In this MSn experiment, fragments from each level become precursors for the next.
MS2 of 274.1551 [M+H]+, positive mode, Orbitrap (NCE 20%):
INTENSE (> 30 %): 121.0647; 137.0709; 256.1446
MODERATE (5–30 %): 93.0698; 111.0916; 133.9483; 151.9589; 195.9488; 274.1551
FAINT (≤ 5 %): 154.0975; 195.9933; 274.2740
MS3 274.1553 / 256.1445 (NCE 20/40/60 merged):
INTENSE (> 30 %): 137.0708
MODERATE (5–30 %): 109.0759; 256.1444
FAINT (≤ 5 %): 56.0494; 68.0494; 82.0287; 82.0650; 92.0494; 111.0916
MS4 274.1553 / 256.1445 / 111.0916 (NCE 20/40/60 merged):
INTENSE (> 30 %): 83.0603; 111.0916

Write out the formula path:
C15H20N3O2+, minus H2O gives C15H18N3O+, minus C9H7NO gives C6H11N2+
1. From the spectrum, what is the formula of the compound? C15H19N3O2
2. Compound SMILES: CCc1nn(C)cc1C(=O)NCc1ccc(CO)cc1
